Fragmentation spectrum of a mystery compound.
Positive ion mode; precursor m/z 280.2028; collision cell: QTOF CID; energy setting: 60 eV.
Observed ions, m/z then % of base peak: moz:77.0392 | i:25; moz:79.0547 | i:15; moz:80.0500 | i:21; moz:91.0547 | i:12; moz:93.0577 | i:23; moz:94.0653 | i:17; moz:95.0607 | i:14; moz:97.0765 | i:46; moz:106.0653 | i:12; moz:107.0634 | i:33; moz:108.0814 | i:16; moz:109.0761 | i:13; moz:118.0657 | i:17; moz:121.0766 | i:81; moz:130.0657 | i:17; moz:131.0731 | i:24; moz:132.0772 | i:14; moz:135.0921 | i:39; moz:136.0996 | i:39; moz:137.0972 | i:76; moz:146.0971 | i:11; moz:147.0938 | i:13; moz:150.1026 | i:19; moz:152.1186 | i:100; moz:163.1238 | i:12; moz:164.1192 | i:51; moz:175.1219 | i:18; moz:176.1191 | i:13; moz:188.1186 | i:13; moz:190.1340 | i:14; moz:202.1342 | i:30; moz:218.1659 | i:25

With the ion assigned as [M+H]+, the free molecule has mass 280.2028 - 1.0073 = 279.1955.
Note: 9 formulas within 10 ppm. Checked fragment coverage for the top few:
C13H30NO3P -2.9 ppm, 38%
C15H25N3O2 +3.0 ppm, 88%
C8H22FN9O +8.6 ppm, 50%
The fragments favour C15H25N3O2 (+3.0 ppm; RDBE 5).
Which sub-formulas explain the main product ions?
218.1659 C13H20N3+, loss of C2H6O2
202.1342 C12H16N3+, loss of C3H10O2
164.1192 C9H14N3+, loss of C6H12O2
152.1186 C8H14N3+, loss of C7H12O2
136.0996 C8H12N2+, loss of C7H14NO2
135.0921 C8H11N2+, loss of C7H15NO2
121.0766 C7H9N2+, loss of C8H17NO2
93.0577 C6H7N+, loss of C9H19N2O2
77.0392 C6H5+, loss of C9H21N3O2
Bond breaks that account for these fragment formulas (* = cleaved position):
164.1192 *CNc1cc(CC)nc(CC)n1
152.1186 *Nc1cc(CC)nc(CC)n1
136.0996 *c1cc(CC)nc(CC)n1
135.0921 *c1cc(CC)nc(CC)n1
Assigned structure CCc1cc(NCC2(OC)CCOCC2)nc(CC)n1; molecular formula C15H25N3O2.
